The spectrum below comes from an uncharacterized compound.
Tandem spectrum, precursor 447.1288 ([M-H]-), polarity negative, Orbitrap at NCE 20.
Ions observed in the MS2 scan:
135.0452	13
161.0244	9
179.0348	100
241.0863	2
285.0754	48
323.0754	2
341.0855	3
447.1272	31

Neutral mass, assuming [M-H]-: 447.1288 + 1.0073 = 448.1361 Da.
5 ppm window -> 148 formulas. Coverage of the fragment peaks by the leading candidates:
C16H25N4O9P +0.4 ppm, 100%
C21H19F3N4O4 +0.5 ppm, 100%
C19H16N10O4 +1.1 ppm, 100%
C23H25FO6S +1.1 ppm, 100%
C22H24O10 -1.9 ppm, 100%
Fragment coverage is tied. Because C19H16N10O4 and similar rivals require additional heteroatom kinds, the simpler C22H24O10 is chosen (-1.9 ppm; RDBE 11).
Can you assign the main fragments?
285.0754 C16H13O5-, loss of an anhydrohexose (C6H10O5)
179.0348 C9H7O4-, loss of C13H16O6; caffeate
161.0244 C9H5O3-, loss of C13H18O7
135.0452 C8H7O2-, loss of C14H16O8
Substructures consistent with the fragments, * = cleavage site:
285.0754 *Oc1ccccc1COC(=O)C=Cc1ccc(O)c(O)c1
179.0348 *OC(=O)C=Cc1ccc(O)c(O)c1
161.0244 *C(=O)C=Cc1ccc(O)c(O)c1
135.0452 *C=Cc1ccc(O)c(O)c1
To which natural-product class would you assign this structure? Shikimates and Phenylpropanoids / Phenylpropanoids (C6-C3) / Cinnamic acids and derivatives
Taxonomic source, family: Salicaceae
Compound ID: populoside; molecular formula C22H24O10; SMILES O=C(C=Cc1ccc(O)c(O)c1)OCc1ccccc1OC1OC(CO)C(O)C(O)C1O
